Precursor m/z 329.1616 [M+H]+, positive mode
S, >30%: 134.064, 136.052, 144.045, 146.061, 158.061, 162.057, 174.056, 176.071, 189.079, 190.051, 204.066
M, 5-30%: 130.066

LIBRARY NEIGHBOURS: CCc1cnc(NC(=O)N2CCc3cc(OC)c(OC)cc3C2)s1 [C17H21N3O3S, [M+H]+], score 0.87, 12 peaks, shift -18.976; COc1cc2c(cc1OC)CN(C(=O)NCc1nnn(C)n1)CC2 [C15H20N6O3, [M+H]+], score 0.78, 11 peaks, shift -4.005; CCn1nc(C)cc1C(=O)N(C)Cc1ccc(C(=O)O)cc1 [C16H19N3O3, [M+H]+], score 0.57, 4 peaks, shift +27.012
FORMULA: C17H20N4O3
PRECURSOR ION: C17H21N4O3+
FRAGMENTS: 190.051 C10H8NO3+; 174.056 C10H8NO2+; 162.057 C9H8NO2+; 146.061 C9H8NO+; 136.052 C6H6N3O+
RDBE: 10
SMILES: COc1cc2c(cc1OC)CN(C(=O)Nc1ccnc(C)n1)CC2
INSTRUMENT: Bruker timsTOF Pro 2
COLLISION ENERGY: 60 eV
CCS: 188.7
